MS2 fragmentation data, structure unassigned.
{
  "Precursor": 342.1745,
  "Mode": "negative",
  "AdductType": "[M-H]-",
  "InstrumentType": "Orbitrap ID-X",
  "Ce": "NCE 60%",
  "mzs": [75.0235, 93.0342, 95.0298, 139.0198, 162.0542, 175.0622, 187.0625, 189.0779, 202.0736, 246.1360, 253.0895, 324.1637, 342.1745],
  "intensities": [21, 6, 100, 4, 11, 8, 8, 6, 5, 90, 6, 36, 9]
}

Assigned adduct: [M-H]-. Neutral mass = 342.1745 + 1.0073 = 343.1818 Da.
How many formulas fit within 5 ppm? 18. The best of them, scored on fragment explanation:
C15H23F2N5O2 -0.6 ppm, 94%
C15H31F2NOS2 +0.8 ppm, 57%
C16H27FN3O2P -2.1 ppm, 55%
C18H22FN5O +2.7 ppm, 99%
C18H30FNS2 +4.1 ppm, 83%
Top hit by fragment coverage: C18H22FN5O [+2.7 ppm, RDBE 10]
Main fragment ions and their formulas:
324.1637 C18H19FN5-, loss of water (H2O)
253.0895 C14H10FN4-, loss of C4H11NO
246.1360 C12H16N5O-, loss of C6H5F
175.0622 C8H7N4O-, loss of C10H14FN
162.0542 C7H6N4O-, loss of C11H15FN
95.0298 C6H4F-, loss of C12H17N5O
75.0235 C6H3-, loss of C12H18FN5O
The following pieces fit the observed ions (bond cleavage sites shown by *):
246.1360 *C(=O)Nc1c(C)nc(N2CCN(C)CC2)nc1C
95.0298 *c1cccc(F)c1
75.0235 *c1cccc(*)c1
Our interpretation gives N-[4,6-dimethyl-2-(4-methylpiperazin-1-yl)pyrimidin-5-yl]-3-fluorobenzamide (C18H22FN5O): C1CN(C)CCN1c1nc(C)c(NC(=O)c2cccc(F)c2)c(C)n1
